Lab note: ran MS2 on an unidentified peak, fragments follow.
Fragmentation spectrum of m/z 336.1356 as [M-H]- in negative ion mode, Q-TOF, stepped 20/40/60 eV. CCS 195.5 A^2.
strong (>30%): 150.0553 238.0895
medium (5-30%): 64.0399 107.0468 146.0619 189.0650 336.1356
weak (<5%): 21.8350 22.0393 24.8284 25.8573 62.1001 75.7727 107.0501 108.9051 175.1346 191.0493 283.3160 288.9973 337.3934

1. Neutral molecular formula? C19H19N3O3
2. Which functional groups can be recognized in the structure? amide, phenol, benzene ring
3. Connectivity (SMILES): Cc1noc(CC(NC(=O)c2ccc(C)c(O)c2)c2ccccc2)n1
